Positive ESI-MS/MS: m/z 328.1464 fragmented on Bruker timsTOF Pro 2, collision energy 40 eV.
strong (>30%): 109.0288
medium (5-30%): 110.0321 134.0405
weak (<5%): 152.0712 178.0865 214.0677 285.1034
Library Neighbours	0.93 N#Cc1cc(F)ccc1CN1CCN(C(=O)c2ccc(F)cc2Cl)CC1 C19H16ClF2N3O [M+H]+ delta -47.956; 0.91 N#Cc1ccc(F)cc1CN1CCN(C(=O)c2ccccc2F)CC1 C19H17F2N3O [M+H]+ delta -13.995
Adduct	[M+H]+
Candidate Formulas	C20H22ClNO (+0.4 ppm), C12H24Cl2FN5 (-0.5 ppm), C10H20ClF2N7O (+1.6 ppm), C18H18FN3O2 (+2.5 ppm), C13H18F5N3O (+6.5 ppm); 44 CHNOPSFCl formulas within 10 ppm
Formula	C18H18FN3O2
Fragments	134.0405 C8H5FN+, 109.0288 C6H5O2+
Smiles	Cc1ccc(C(=O)N2CCN(Cc3cc(C#N)ccc3F)CC2)o1
